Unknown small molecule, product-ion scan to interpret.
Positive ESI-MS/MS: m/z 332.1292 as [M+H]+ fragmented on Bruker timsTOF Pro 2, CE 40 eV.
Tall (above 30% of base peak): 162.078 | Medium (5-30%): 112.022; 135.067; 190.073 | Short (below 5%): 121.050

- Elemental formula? C14H17N7OS
- Inferred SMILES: Cc1nc(CN(C)C(=O)CN(C)c2ncnc3nc[nH]c23)cs1
